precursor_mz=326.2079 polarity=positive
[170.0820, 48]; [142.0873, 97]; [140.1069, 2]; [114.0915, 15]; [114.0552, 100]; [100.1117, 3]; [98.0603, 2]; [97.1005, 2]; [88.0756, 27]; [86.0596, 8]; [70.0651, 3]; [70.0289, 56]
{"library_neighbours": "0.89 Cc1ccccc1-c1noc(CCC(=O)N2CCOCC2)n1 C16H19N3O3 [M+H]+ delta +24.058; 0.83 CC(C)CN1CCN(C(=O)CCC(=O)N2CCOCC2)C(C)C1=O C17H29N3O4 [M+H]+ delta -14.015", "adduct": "[M+H]+", "candidate_formulas": "C16H27N3O4 (+1.4 ppm), C17H23N7 (-2.7 ppm), C14H32NO5P (-3.6 ppm), C15H32ClNO4 (-4.2 ppm), C12H23N9O2 (+9.7 ppm); 23 CHNOPSFCl formulas within 10 ppm", "formula": "C16H27N3O4", "fragments": "170.0820 C8H12NO3+; 142.0873 C7H12NO2+; 114.0552 C5H8NO2+; 88.0756 C4H10NO+; 70.0289 C3H4NO+", "diagnostic_ions": "70.0651 = pyrrolinium (proline/pyrrolidine immonium)", "smiles": "CCC1(CC)CNC(=O)C1NC(=O)CCC(=O)N1CCOCC1", "instrument": "Bruker timsTOF Pro 2", "collision_energy": "60 eV", "ccs": "177.6"}
